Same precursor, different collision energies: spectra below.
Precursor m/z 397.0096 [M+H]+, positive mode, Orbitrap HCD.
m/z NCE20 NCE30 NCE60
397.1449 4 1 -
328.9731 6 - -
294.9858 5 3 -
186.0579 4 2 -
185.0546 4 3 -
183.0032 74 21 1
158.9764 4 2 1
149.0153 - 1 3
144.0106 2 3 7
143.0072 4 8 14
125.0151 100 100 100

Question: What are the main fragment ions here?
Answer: 183.0032 C9H8ClS+, 125.0151 C7H6Cl+
Question: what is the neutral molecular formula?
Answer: C18H15Cl3N2S
Question: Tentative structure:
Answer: Clc1ccc(CSC(Cn2ccnc2)c2ccc(Cl)cc2Cl)cc1
